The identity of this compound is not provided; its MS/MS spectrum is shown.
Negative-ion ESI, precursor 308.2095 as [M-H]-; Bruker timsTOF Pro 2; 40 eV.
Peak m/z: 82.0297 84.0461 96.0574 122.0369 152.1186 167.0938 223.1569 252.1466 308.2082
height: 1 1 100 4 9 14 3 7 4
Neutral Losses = C4H8 (butene) to 252.1466
Formula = C15H27N5O2
Smiles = Cc1cc(NC(=O)CN(C)C2CNCC2O)n(C(C)(C)C)n1
Name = N-(1-tert-butyl-3-methyl-1H-pyrazol-5-yl)-2-{[(3S,4S)-4-hydroxypyrrolidin-3-yl](methyl)amino}acetamide
